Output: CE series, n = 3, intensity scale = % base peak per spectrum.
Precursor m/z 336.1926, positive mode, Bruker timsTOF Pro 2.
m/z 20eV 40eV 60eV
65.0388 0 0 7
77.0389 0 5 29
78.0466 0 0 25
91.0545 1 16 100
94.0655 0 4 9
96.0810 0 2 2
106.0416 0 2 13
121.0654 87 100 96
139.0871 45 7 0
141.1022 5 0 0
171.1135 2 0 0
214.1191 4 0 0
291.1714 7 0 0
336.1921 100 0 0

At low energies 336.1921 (C17H26N3O4+) dominates the spectrum; 91.0545 (C7H7+) does so at high energies.
1. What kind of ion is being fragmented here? [M+H]+
2. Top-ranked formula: C17H25N3O4
3. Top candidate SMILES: COc1cccc(COCC(=O)NC2CCN(CC(N)=O)CC2)c1
